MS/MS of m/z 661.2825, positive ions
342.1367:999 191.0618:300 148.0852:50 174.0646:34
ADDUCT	[2M+Na]+
FORMULA	C15H21N5OS
FRAGMENTS	342.1367 C15H21N5NaOS+; 191.0618 C8H12N2NaS+; 174.0646 C7H9N3NaO+; 148.0852 C6H11N3Na+
SMILES	CC(C)n1ccc(NC(=O)Nc2nc3c(s2)CCC3(C)C)n1
NAME	1-{4,4-dimethyl-4H,5H,6H-cyclopenta[d][1,3]thiazol-2-yl}-3-[1-(propan-2-yl)-1H-pyrazol-3-yl]urea
INSTRUMENT	Bruker timsTOF Pro 2
COLLISION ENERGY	20/40/60 eV combined
CCS	266.6
